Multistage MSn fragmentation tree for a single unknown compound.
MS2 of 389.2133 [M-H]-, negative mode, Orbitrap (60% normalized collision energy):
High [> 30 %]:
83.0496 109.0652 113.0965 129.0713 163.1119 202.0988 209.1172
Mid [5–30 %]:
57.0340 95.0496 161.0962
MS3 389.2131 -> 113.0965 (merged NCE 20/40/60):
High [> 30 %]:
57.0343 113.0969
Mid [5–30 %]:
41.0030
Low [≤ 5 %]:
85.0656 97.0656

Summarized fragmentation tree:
C20H31F2O5- -(C13H18F2O4)-> C7H13O-
From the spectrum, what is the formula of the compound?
C20H32F2O5
Assigned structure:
CCCCC(F)(F)C(=O)CCC1C(O)CC(=O)C1CCCCCCC(=O)O
Name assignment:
Prostan-1-oic acid, 16,16-difluoro-11-hydroxy-9,15-dioxo-, (11alpha)-
